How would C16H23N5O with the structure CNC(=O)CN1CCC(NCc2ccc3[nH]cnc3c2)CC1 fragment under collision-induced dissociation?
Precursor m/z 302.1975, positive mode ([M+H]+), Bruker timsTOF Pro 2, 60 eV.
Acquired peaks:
131.0612 (100, C8H7N2+), 104.0505 (15, C7H6N+), 77.0393 (6, C6H5+), 96.0815 (4, C6H10N+)
CCS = 174.6
